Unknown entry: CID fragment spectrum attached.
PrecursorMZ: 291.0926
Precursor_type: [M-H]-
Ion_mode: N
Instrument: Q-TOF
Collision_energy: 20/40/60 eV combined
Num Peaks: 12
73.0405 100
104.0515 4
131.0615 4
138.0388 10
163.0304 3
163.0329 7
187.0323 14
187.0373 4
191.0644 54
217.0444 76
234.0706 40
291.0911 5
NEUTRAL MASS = 292.0994
FORMULA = C13H16N4O2S
GROUPS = amide, nitrile, urea, thioether, pyridine
SMILES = S(c1nc(C)cc(C)c1C#N)C(C)C(=O)NC(=O)NC
